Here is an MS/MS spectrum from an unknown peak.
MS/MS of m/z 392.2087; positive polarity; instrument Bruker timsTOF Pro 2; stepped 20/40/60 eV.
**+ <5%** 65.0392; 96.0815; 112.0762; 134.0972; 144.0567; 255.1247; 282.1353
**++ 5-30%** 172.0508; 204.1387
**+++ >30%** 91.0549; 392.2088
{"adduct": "[M+H]+", "neutral_mass": "391.2008", "precursor_ion": "C22H26N5O2+", "fragments": "204.1387 C13H18NO+, 172.0508 C9H6N3O+, 134.0972 C9H12N+, 112.0762 C6H10NO+, 91.0549 C7H7+", "diagnostic_ions": "91.0549 = benzyl/tropylium", "formula": "C22H25N5O2", "rdbe": "13", "groups": "amide, alcohol, tertiary amine, benzene ring, piperidine", "smiles": "O=C(NC1CCN(Cc2ccccc2)CC1CO)c1cccc(-n2cncn2)c1", "name": "N-[1-benzyl-3-(hydroxymethyl)piperidin-4-yl]-3-(1H-1,2,4-triazol-1-yl)benzamide"}
